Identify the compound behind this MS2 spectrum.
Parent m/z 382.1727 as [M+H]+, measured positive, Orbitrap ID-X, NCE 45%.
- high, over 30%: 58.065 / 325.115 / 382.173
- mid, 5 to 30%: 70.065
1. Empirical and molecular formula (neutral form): C22H21F2N3O
2. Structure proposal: CN1CCN(c2ccc(-c3ccncc3-c3cc(F)c(O)c(F)c3)cc2)CC1
